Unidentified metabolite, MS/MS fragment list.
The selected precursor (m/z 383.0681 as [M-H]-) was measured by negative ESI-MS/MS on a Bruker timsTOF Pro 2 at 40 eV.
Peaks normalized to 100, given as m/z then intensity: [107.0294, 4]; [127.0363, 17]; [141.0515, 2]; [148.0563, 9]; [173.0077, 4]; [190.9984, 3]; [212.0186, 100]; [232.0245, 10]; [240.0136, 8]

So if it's [M-H]-, the molecule itself is 383.0681 + 1.0073 = 384.0754 Da.
Mass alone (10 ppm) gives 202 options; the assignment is C17H15F3N2O3S, error -0.4 ppm, RDBE 10.
Consistent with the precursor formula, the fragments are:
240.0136 C10H7FNO3S-, loss of C7H7F2N
232.0245 C9H8F2NO2S-, loss of C8H6FNO
212.0186 C9H7FNO2S-, loss of C8H7F2NO
173.0077 C7H6FO2S-, loss of C10H8F2N2O
148.0563 C9H7FN-, loss of C8H7F2NO3S
127.0363 C7H5F2-, loss of C10H9FN2O3S
107.0294 C7H4F-, loss of C10H10F2N2O3S
For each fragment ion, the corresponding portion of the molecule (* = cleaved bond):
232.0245 *CC(*)NS(=O)(=O)c1cc(C)c(F)cc1F
127.0363 *c1cc(C)c(F)cc1F
Answer: C17H15F3N2O3S, Cc1cc(S(=O)(=O)NC2CCN(c3ccccc3F)C2=O)c(F)cc1F
